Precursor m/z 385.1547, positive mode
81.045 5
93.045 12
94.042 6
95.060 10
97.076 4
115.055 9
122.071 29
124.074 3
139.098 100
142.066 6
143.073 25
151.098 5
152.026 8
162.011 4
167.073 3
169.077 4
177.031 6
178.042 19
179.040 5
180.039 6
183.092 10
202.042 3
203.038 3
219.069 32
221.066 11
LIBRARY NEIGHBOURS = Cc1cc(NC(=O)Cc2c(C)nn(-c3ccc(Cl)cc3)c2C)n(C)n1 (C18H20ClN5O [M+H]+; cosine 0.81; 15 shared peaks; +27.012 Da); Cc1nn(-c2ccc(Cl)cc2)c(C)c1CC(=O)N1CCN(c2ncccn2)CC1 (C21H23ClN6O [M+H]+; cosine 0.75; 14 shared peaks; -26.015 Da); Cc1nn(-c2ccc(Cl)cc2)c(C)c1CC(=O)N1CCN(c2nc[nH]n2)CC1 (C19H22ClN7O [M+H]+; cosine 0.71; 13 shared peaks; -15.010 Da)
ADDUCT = [M+H]+
FORMULA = C19H21ClN6O
SMILES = Cc1nn(-c2ccc(Cl)cc2)c(C)c1CC(=O)Nc1nccc(N(C)C)n1
NAME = 2-[1-(4-chlorophenyl)-3,5-dimethyl-1H-pyrazol-4-yl]-N-[4-(dimethylamino)pyrimidin-2-yl]acetamide
INSTRUMENT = Bruker timsTOF Pro 2
COLLISION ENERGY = 60 eV
CCS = 199.2
